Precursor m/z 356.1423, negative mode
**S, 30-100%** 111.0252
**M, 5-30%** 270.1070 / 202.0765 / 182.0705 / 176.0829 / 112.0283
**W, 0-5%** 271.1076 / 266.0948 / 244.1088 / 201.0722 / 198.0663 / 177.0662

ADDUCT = [M-H]-
CANDIDATE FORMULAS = C13H26Cl2FN5O (-0.7 ppm), C10H22F2N7O3P (+1.7 ppm), C19H20FN3O3 (+2.0 ppm), C13H25ClFN3O5 (+8.1 ppm); 67 CHNOPSFCl formulas within 10 ppm
FORMULA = C19H20FN3O3
FRAGMENTS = 270.1070 C15H13FN3O-; 244.1088 C13H14N3O2-; 182.0705 C11H8N3-; 177.0662 C9H9N2O2-; 176.0829 C9H10N3O-; 111.0252 C6H4FO-
SMILES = CCC(Oc1ccccc1F)C(=O)Nc1ccc(NC(=O)C2CC2)nc1
INSTRUMENT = Bruker timsTOF Pro 2
COLLISION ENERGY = 40 eV
CCS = 194.2
